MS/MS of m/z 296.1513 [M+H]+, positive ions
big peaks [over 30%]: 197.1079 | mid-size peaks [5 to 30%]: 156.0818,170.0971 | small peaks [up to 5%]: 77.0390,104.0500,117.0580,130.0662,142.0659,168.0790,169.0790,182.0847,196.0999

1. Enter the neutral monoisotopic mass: 295.1433
2. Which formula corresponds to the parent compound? C16H17N5O
3. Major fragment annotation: 197.1079 C13H13N2+, 182.0847 C12H10N2+, 104.0500 C7H6N+
4. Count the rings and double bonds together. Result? 11
5. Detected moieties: benzene ring; pyrazole
6. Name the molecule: 4-methyl-1-({1-phenyl-1H,4H,5H,6H-cyclopenta[c]pyrazol-3-yl}methyl)-4,5-dihydro-1H-1,2,4-triazol-5-one
7. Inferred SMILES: Cn1cnn(Cc2nn(-c3ccccc3)c3c2CCC3)c1=O
8. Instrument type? Bruker timsTOF Pro 2
9. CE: 40 eV
10. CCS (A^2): 169.1
